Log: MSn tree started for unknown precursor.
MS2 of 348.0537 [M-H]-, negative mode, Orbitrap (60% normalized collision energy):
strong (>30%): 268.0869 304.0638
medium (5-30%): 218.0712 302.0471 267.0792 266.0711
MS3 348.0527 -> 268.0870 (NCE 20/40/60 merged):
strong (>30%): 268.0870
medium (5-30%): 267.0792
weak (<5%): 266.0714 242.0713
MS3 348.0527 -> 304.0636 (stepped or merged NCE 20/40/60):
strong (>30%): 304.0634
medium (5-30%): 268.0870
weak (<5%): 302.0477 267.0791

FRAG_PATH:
C19H11ClN3O2- -(CHClO2)-> C18H10N3-
C19H11ClN3O2- -(CO2)-> C18H11ClN3-
Question: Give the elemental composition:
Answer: C19H12ClN3O2
Question: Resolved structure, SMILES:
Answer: O=C(O)c1ccc2c(c1)nc(Nc1cccc(Cl)c1)c1ccncc12
Question: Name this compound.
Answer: Silmitasertib
